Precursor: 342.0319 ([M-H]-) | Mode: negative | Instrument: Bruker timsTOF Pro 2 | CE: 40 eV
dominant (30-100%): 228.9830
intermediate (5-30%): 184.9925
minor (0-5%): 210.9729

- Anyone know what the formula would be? C15H15Cl2NO4
- What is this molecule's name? 4-[2-(3,5-dichlorophenyl)cyclopropanecarbonyl]morpholine-3-carboxylic acid
- Give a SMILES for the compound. O1CCN(C(=O)C2CC2c2cc(Cl)cc(Cl)c2)C(C(=O)O)C1
